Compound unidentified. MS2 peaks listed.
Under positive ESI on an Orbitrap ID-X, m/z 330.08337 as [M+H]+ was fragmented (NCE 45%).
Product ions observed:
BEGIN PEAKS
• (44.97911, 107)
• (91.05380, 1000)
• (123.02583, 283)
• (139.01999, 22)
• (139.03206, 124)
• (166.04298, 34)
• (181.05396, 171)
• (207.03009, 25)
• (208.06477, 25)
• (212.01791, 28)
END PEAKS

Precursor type [M+H]+; M(neutral) = 330.08337 - 1.0073 = 329.0761 Da.
Got 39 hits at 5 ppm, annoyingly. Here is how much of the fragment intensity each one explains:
C13H17FN3O2PS -0.7 ppm, 99%
C12H13F2N5O2S +0.9 ppm, 99%
C15H15N5S2 -2.4 ppm, 100%
Taking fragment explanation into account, C15H15N5S2 ranks highest (-2.4 ppm; RDBE 11).
Consistent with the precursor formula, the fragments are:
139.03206 C6H7N2S+, loss of C9H9N3S
123.02583 C7H7S+, loss of C8H9N5S
91.05380 C7H7+, loss of C8H9N5S2; benzyl/tropylium
44.97911 CHS+, loss of C14H15N5S
Formula C15H15N5S2 - structure n1c(-n2cnc(SCc3ccccc3)n2)cc(C)nc1SC.
